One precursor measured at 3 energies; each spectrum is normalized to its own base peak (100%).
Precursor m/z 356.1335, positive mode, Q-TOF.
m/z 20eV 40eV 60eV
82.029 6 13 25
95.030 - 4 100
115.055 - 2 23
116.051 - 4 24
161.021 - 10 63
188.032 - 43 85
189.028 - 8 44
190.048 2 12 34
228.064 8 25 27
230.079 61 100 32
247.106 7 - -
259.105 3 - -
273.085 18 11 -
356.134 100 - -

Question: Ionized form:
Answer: [M+H]+
Question: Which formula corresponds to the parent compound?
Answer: C15H16F3N5O2
Question: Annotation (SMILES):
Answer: Cn1nncc1C(=O)NC1CCN(c2cccc(OC(F)(F)F)c2)C1
